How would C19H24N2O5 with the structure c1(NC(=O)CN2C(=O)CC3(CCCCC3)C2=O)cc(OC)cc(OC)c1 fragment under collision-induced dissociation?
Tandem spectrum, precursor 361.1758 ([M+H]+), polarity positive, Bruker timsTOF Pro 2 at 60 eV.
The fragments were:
MAJOR (> 30 %): m/z 95.0859 [C7H11+]
MODERATE (5–30 %): m/z 67.0545 [C5H7+]	79.0542 [C6H7+]	81.0701 [C6H9+]	93.0703 [C7H9+]	107.0856 [C8H11+]	109.0653 [C7H9O+]	109.1018 [C8H13+]	110.0991	123.0808 [C8H11O+]	152.1072 [C9H14NO+]	154.0870 [C8H12NO2+]
MINOR (≤ 5 %): m/z 77.0397 [C6H5+]	82.0648 [C5H8N+]	91.0548 [C7H7+]	107.0494 [C7H7O+]	108.0804 [C7H10N+]	111.0678 [C6H9NO+]	124.1126 [C8H14N+]	139.0637 [C7H9NO2+]
